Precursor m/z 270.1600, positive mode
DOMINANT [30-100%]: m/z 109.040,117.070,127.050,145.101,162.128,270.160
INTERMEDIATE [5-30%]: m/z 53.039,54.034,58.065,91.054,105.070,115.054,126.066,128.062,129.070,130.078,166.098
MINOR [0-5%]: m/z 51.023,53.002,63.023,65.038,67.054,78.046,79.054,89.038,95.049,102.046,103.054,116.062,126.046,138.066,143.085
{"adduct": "[M+H]+", "neutral_mass": "269.1528", "candidate_formulas": "C16H19N3O (-0.3 ppm), C8H23N5O3S (+2.1 ppm), C11H19F4N3 (+4.5 ppm), C13H20FN3O2 (-4.6 ppm); 5 CHNOPSFCl formulas within 5 ppm", "formula": "C16H19N3O", "precursor_ion": "C16H20N3O+", "fragments": "162.128 C11H16N+; 145.101 C11H13+; 117.070 C9H9+; 109.040 C5H5N2O+; 91.054 C7H7+", "groups": "amide, benzene ring, pyrazole", "smiles": "CCC1Cc2ccccc2CN1C(=O)c1cc(C)[nH]n1", "instrument": "Orbitrap ID-X, MSn scans merged into one pseudo-MS2", "collision_energy": "stepped or merged NCE 20/30/40/60"}
